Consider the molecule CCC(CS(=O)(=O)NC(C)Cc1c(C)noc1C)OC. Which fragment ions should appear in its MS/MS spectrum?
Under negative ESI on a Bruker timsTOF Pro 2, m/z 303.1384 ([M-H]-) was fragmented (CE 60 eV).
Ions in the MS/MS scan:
# > 30 %
63.963 [O2S-] 64.971 [HO2S-] 78.974 [HNO2S-] 69.036 [C4H5O-] 77.979 [CH2O2S-]
# 5–30 %
104.988 [C2H3NO2S-] 110.060 [C6H8NO-] 80.050 [C5H6N-]
CCS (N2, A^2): 170.3
